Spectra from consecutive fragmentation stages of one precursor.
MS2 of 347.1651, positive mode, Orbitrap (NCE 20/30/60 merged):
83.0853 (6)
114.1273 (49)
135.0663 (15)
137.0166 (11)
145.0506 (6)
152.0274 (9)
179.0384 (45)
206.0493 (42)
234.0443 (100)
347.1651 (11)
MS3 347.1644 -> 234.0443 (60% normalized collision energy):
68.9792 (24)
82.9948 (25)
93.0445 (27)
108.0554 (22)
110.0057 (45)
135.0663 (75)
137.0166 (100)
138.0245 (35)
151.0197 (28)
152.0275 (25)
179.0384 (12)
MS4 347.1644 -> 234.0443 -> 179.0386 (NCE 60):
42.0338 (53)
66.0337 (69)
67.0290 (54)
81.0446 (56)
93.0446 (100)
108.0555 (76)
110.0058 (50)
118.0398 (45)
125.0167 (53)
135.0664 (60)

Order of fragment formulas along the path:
C16H23N6OS+ -(C7H15N)-> C9H8N5OS+ -(C2HNO)-> C7H7N4S+
Question: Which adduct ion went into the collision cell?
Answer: [M+H]+
Question: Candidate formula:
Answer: C16H22N6OS
Question: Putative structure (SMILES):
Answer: Cn1cc(C(c2sc3ncnn3c2O)N(C)C2CCCCC2)cn1
